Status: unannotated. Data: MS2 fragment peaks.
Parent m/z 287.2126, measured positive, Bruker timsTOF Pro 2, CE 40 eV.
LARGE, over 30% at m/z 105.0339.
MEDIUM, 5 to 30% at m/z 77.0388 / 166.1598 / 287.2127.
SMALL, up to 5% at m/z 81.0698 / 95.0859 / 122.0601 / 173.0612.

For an [M+H]+ ion, the uncharged species has mass 287.2126 - 1.0073 = 286.2053 Da.
8 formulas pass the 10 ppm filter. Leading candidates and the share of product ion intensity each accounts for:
C15H27FN2O2 -1.2 ppm, 8%
C18H26N2O +2.8 ppm, 98%
C16H31O2P -2.9 ppm, 4%
C11H23FN8 +8.2 ppm, 22%
C15H30N2OS -8.9 ppm, 8%
C18H26N2O accounts for the largest share of fragment intensity and is selected (+2.8 ppm, RDBE 7).
Working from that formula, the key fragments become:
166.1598 C11H20N+, loss of C7H7NO
105.0339 C7H5O+, loss of C11H22N2; benzoyl
77.0388 C6H5+, loss of C12H22N2O; phenyl
Here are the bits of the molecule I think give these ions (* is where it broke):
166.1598 *CCCCCC(*)C1CCNCC1
105.0339 *C(=O)c1ccccc1
77.0388 *c1ccccc1
The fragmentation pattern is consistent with C1CCCCN(C(=O)c2ccccc2)C1C1CCNCC1, formula C18H26N2O.
